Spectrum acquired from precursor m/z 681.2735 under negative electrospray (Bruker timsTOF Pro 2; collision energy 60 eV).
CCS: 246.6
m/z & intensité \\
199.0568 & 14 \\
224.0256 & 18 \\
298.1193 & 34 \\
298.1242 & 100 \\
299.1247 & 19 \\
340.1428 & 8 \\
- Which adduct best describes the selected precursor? [2M-H]-
- Calculate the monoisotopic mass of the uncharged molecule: 341.1409
- Anyone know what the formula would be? C15H23N3O4S
- Top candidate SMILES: CNS(=O)(=O)c1cccc(CNC(=O)C(NC(C)=O)C(C)C)c1
- Name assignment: 2-acetamido-3-methyl-N-{[3-(methylsulfamoyl)phenyl]methyl}butanamide
